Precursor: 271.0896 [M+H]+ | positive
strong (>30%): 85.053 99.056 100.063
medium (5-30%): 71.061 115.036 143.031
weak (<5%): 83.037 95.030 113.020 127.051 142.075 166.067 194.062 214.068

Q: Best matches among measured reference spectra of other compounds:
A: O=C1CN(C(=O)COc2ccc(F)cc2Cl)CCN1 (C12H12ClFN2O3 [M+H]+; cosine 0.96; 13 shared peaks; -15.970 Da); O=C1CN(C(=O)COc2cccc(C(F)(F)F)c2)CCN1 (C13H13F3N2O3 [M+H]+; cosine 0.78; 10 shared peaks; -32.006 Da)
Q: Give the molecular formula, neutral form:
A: C12H12F2N2O3
Q: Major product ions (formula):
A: 100.063 C4H8N2O+, 99.056 C4H7N2O+, 85.053 C4H7NO+
Q: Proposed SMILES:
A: O=C1CN(C(=O)COc2ccc(F)cc2F)CCN1
Q: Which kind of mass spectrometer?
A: Bruker timsTOF Pro 2
Q: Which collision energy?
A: 40 eV
Q: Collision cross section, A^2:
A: 159.9
